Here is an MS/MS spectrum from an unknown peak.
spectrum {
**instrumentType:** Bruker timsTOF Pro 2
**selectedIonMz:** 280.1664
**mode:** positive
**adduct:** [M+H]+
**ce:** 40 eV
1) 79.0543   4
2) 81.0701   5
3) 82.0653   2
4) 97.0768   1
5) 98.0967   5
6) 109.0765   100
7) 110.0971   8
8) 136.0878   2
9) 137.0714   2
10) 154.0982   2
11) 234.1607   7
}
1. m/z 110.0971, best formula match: C7H12N+
2. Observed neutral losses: CH2O2 (formic acid (or H2O + CO)) to 234.1607
3. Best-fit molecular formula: C14H21N3O3
4. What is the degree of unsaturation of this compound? 6
5. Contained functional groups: carboxylic acid, amide, pyrazole
6. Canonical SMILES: Cc1cc(C)n(CC(=O)NC2(C(=O)O)CCCCC2)n1
